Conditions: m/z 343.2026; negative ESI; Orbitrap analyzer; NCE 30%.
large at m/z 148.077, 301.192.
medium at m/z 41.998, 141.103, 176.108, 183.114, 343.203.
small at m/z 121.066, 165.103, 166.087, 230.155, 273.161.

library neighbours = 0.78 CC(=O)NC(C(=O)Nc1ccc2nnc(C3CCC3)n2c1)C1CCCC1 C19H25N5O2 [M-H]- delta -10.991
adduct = [M-H]-
formula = C20H28N2O3
fragments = 301.192 C18H25N2O2-; 183.114 C9H15N2O2-; 148.077 C9H10NO-
diagnostic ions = 41.998 = cyanate
groups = amide, benzene ring
name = 1-acetamido-N-(8-ethyl-3,4-dihydro-2H-1-benzopyran-4-yl)cyclohexane-1-carboxamide
smiles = CCc1cccc2c1OCCC2NC(=O)C1(NC(C)=O)CCCCC1
